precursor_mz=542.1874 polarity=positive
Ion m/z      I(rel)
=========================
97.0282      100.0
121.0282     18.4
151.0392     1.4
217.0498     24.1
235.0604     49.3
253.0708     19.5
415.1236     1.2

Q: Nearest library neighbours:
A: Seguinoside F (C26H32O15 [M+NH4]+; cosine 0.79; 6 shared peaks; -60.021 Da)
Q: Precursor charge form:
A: [M+NH4]+
Q: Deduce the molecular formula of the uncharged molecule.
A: C24H28O13
Q: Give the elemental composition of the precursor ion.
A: C24H32NO13+
Q: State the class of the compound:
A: Organooxygen compounds / Carbohydrates and carbohydrate conjugates
Q: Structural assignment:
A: O=C(OCC1(O)COC(OC2C(Oc3ccc(O)cc3)OC(CO)C(O)C2O)C1O)c1ccc(O)cc1
Q: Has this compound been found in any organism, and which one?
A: Myrsine seguinii
Q: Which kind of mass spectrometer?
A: Orbitrap ID-X
Q: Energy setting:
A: stepped or merged NCE 15/20/60
